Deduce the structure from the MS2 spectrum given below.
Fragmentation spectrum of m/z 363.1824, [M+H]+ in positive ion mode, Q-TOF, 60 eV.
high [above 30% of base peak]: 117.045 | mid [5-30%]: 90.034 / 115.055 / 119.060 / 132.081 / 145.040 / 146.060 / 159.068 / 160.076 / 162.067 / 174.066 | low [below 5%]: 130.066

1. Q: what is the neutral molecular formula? C21H22N4O2
2. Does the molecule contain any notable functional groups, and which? amide, benzene ring, pyridine, indole
3. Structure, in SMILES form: CCCOc1ccc2[nH]cc(CCNC(=O)c3cncc4[nH]ccc34)c2c1
4. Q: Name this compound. N-[2-(5-propoxy-1H-indol-3-yl)ethyl]-1H-pyrrolo[2,3-c]pyridine-4-carboxamide
